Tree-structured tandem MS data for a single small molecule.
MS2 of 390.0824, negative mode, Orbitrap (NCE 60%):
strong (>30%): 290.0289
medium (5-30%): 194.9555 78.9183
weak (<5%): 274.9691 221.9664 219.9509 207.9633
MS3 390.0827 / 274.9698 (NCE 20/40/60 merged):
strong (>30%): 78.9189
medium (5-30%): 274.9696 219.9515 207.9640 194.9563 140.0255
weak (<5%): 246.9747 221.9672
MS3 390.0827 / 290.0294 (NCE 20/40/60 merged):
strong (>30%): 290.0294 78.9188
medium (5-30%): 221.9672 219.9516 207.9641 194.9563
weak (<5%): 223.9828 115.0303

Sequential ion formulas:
C18H21BrN3O2-, minus C7H15O gives C11H6BrN3O-
C18H21BrN3O2-, minus C5H8O2 gives C13H13BrN3-
Question: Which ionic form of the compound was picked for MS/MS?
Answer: [M-H]-
Question: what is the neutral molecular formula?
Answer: C18H22BrN3O2
Question: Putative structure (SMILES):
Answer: CC(C)(C)OC(=O)N1C2CCC(C2)C1c1nc2ccc(Br)cc2[nH]1
